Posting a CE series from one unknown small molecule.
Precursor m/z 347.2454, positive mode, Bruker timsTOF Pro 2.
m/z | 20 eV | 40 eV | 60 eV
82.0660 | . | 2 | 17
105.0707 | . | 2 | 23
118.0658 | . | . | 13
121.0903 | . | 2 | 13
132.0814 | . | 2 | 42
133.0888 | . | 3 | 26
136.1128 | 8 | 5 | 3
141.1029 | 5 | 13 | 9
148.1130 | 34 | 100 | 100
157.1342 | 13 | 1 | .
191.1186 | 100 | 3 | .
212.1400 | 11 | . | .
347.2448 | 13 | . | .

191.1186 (C11H15N2O+) dominates at low energy and 148.1130 (C10H14N+) at high energy.
Question: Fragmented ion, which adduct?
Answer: [M+H]+
Question: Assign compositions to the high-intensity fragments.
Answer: 212.1400 C10H18N3O2+, 191.1186 C11H15N2O+, 157.1342 C8H17N2O+, 148.1130 C10H14N+, 141.1029 C7H13N2O+, 133.0888 C9H11N+, 132.0814 C9H10N+, 121.0903 C8H11N+
Question: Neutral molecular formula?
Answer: C19H30N4O2
Question: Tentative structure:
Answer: CC(=O)N1CCC(CN(C)C(=O)NCc2ccc(C)cc2N(C)C)C1
Question: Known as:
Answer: 3-[(1-acetylpyrrolidin-3-yl)methyl]-1-{[2-(dimethylamino)-4-methylphenyl]methyl}-3-methylurea
